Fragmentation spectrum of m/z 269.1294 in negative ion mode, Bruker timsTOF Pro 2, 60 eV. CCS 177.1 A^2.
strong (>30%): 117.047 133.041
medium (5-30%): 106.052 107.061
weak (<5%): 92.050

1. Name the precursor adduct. [M-H]-
2. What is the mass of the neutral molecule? 270.1368
3. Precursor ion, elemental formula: C16H17N2O2-
4. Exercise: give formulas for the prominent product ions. 133.041 C7H5N2O-, 117.047 C7H5N2-, 107.061 C6H7N2-, 106.052 C6H6N2-, 92.050 C6H6N-
5. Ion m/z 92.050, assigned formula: C6H6N-
6. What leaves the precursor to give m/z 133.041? C9H12O
7. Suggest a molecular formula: C16H18N2O2
8. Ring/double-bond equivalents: 9
9. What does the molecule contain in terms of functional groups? amide; alcohol; aniline nitrogen; benzene ring
10. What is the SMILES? Cc1ccccc1CNc1ccccc1NC(=O)CO
